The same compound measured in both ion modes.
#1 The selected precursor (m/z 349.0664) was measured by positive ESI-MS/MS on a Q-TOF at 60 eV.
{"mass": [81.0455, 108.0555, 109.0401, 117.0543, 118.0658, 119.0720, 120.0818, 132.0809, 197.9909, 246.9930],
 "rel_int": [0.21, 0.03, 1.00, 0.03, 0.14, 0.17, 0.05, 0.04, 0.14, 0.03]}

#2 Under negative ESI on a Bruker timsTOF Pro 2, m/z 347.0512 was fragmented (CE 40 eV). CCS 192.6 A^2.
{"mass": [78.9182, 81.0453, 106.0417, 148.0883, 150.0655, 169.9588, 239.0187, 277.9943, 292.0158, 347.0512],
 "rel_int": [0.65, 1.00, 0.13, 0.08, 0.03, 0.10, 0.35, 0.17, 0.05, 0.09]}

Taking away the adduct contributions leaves 348.0591 from 349.0664 as [M+H]+, 348.0585 from 347.0512 as [M-H]-.
1. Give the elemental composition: C15H17BrN4O
2. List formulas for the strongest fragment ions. from the [M+H]+ precursor, 197.9909 C8H9BrN+, 119.0720 C8H9N+, 118.0658 C8H8N+, 109.0401 C5H5N2O+, 81.0455 C4H5N2+
3. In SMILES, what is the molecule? Cc1nc(C(=O)N2CCN(c3cccc(Br)c3)CC2)c[nH]1
4. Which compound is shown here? 1-(3-bromophenyl)-4-(2-methyl-1H-imidazole-4-carbonyl)piperazine
